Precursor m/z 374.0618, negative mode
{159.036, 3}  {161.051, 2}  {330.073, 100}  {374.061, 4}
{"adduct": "[M-H]-", "formula": "C17H14FN3O4S", "precursor_ion": "C17H13FN3O4S-", "fragments": "330.073 C16H13FN3O2S-", "neutral_losses": "CO2 (carbon dioxide) to 330.073", "smiles": "n1(-c2ccccc2F)cc(S(=O)(=O)Nc2cccc(CC(=O)O)c2)cn1", "instrument": "Bruker timsTOF Pro 2", "collision_energy": "20 eV", "ccs": "250.6"}
